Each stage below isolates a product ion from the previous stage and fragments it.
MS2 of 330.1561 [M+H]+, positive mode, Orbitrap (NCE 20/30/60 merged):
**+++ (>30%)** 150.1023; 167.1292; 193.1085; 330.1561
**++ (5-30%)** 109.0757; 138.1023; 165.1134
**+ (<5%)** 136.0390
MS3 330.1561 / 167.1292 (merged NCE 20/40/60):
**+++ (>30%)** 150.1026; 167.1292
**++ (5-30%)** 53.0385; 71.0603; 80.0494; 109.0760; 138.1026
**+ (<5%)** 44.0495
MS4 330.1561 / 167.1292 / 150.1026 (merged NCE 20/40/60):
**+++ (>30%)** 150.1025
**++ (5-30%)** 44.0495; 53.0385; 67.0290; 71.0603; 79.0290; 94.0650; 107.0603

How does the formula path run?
C16H20N5O3+, minus C8H5NO3 gives C8H15N4+, minus H3N gives C8H12N3+
FORMULA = C16H19N5O3
SMILES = Cc1cc(CNC(=O)Nc2ccc3c(c2)OCO3)nc(N(C)C)n1
